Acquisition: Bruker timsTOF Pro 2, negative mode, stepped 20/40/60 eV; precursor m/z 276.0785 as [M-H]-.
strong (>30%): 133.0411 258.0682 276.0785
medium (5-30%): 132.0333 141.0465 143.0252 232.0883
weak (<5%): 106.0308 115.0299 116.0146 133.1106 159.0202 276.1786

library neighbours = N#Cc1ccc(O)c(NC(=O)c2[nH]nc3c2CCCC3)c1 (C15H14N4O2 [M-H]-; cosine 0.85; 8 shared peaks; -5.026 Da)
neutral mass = 277.0851
formula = C16H11N3O2
neutral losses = H2O (water) to 258.0682
smiles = N#Cc1ccc(O)c(NC(=O)c2cccc3cc[nH]c23)c1
name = N-(5-cyano-2-hydroxyphenyl)-1H-indole-7-carboxamide
